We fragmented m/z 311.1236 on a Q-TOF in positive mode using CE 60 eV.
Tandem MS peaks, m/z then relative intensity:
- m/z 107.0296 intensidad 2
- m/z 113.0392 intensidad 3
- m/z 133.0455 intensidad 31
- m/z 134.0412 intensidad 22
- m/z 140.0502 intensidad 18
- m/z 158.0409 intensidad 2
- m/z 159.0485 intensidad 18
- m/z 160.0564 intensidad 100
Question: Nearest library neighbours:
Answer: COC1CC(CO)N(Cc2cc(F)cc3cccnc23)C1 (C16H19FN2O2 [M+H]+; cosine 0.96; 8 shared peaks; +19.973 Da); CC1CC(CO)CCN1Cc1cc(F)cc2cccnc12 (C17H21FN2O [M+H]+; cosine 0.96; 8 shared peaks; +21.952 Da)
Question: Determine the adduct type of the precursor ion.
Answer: [M+H]+
Question: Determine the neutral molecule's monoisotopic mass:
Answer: 310.1151
Question: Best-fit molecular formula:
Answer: C15H19FN2O2S
Question: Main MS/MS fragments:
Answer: 160.0564 C10H7FN+
Question: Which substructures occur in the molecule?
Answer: sulfonamide; benzene ring; pyridine; aryl fluoride
Question: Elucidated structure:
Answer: CCCCS(=O)(=O)N(C)Cc1ccc(F)c2cccnc12
